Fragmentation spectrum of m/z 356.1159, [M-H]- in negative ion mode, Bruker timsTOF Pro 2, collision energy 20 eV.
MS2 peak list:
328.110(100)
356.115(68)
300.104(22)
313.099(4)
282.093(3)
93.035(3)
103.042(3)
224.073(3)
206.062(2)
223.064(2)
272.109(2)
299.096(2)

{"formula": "C20H15N5O2", "groups": "amide, benzene ring", "smiles": "O=C(Nc1cccc(-c2nnn[nH]2)c1)c1cccc(Oc2ccccc2)c1"}
